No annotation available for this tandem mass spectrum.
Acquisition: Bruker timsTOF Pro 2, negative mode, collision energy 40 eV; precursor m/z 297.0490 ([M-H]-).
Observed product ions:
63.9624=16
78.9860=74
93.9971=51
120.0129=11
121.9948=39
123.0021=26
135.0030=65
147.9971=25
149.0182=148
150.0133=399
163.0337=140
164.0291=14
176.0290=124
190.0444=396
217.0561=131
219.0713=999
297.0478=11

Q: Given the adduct [M-H]-, what is the neutral mass? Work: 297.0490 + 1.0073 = 298.0563 Da.
Accurate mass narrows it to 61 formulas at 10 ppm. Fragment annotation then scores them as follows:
C11H14N4O2S2 +1.5 ppm, 100%
C7H10F3N6O2P +2.6 ppm, 99%
C9H16FN2O4PS +3.5 ppm, 100%
Fragment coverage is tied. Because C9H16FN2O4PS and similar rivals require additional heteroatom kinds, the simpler C11H14N4O2S2 is chosen (+1.5 ppm; RDBE 7).
Going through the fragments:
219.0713 C10H11N4S-, loss of CH2O2S
190.0444 C9H8N3S-, loss of C2H5NO2S
163.0337 C8H7N2S-, loss of C3H6N2O2S
150.0133 C6H4N3S-, loss of C5H9NO2S
149.0182 C7H5N2S-, loss of C4H8N2O2S
Hit: 1-methanesulfonyl-N-{thieno[2,3-d]pyrimidin-4-yl}pyrrolidin-3-amine, C11H14N4O2S2, CS(=O)(=O)N1CCC(Nc2ncnc3sccc23)C1
